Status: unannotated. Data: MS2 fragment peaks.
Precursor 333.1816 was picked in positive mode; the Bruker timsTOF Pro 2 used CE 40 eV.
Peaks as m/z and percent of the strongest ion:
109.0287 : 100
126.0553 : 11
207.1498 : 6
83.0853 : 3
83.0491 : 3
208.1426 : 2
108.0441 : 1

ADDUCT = [M+H]+
FORMULA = C18H24N2O4
SMILES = Cc1occc1C(=O)NCC(C)(NC(=O)c1ccoc1C)C(C)C
